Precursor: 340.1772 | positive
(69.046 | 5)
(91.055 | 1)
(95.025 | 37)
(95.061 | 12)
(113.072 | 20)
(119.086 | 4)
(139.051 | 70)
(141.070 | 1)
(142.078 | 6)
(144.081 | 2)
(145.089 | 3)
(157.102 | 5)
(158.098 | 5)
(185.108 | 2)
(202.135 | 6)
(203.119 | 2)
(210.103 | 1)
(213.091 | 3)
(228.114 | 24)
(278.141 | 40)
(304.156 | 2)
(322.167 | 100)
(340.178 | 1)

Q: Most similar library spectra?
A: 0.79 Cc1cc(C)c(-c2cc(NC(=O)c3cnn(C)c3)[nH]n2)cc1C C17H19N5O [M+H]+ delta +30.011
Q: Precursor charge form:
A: [M+H]+
Q: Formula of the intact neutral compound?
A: C18H21N5O2
Q: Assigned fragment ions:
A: 322.167 C18H20N5O+, 278.141 C16H16N5+, 228.114 C13H14N3O+, 202.135 C12H16N3+, 139.051 C6H7N2O2+, 113.072 C5H9N2O+, 95.061 C5H7N2+, 95.025 C4H3N2O+
Q: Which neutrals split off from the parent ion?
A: H2O (water) to 322.167
Q: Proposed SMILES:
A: Cc1cc(C)c(-c2cc(NC(=O)c3cnn(CCO)c3)[nH]n2)cc1C
Q: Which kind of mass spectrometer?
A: Bruker timsTOF Pro 2
Q: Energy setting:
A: 40 eV
Q: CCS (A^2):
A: 194.1
